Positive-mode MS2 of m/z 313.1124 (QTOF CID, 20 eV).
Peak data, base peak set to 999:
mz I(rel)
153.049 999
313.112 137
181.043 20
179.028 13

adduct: [M+H]+
formula: C16H16N4OS
smiles: c1cc(C)cc(-c2noc(C3CCCN3c3nccs3)n2)c1
